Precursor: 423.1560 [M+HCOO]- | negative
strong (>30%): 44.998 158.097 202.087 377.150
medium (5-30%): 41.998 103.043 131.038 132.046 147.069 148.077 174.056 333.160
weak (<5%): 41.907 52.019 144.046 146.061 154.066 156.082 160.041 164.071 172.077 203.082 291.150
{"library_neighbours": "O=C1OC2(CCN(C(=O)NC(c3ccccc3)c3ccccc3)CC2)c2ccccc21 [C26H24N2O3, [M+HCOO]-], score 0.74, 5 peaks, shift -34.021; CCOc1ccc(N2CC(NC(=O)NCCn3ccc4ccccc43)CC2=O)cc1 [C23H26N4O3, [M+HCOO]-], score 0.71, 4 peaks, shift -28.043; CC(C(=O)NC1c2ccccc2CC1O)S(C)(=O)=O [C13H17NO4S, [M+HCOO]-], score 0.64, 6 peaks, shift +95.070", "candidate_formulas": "C22H22N2O4 (-0.4 ppm), C10H22F4N8OS (+1.2 ppm), C23H23FN2S (+3.2 ppm), C15H24F6N2S (+3.6 ppm); 49 CHNOPSFCl formulas within 5 ppm", "formula": "C22H22N2O4", "smiles": "CC(=O)Nc1ccc(CC(=O)N2CCCC3(C2)OC(=O)c2ccccc23)cc1", "instrument": "Orbitrap ID-X, MSn scans merged into one pseudo-MS2", "collision_energy": "stepped or merged NCE 15/20/40/60"}
